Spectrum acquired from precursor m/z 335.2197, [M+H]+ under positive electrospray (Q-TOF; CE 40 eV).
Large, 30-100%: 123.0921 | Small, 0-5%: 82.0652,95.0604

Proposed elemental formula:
C16H26N6O2
Which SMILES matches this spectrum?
CCc1nn(C)cc1CN1CC(OC)CC1c1n[nH]c(=O)n1CC
